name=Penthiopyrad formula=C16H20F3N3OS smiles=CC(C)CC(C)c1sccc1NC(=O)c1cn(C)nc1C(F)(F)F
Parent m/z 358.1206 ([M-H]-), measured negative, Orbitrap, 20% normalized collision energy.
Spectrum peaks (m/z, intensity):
149.0331 37 C5H4F3N2-
208.0796 14 C11H14NOS-
358.1187 100 C16H19F3N3OS-
